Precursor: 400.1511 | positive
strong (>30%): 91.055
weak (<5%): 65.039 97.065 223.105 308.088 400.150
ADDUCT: [M+H]+
FORMULA: C18H23F2N3O3S
FRAGMENTS: 91.055 C7H7+
DIAGNOSTIC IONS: 91.055 = benzyl/tropylium
SMILES: O=S(=O)(c1cnn(CC(F)F)c1)N(Cc1ccccc1)CC1CCOCC1
NAME: N-benzyl-1-(2,2-difluoroethyl)-N-[(oxan-4-yl)methyl]-1H-pyrazole-4-sulfonamide
INSTRUMENT: Bruker timsTOF Pro 2
COLLISION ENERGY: 20/40/60 eV combined
CCS: 192.3
